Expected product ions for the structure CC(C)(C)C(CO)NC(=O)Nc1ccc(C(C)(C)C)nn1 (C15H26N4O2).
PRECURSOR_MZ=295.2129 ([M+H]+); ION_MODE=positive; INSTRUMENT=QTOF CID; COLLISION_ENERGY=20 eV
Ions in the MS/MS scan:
118.123:97 152.119:100 178.098:96 295.213:83
